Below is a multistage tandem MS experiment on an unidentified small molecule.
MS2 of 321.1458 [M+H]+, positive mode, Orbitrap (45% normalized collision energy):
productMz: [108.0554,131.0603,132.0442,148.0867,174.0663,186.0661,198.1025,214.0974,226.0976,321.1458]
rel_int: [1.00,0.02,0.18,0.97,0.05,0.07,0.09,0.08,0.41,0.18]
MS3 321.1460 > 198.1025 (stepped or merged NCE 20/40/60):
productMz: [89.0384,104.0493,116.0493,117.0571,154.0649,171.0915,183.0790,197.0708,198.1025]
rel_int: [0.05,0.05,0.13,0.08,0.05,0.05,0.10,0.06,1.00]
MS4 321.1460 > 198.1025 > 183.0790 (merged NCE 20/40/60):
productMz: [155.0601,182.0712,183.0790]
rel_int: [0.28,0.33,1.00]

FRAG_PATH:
C17H17N6O+ -(C5H5N3O)-> C12H12N3+ -(CH3)-> C11H9N3+
Formula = C17H16N6O
Name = 6-(pyridin-4-yl)-2-{[1-(pyrimidin-2-yl)azetidin-3-yl]methyl}-2,3-dihydropyridazin-3-one
Smiles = O=c1ccc(-c2ccncc2)nn1CC1CN(c2ncccn2)C1
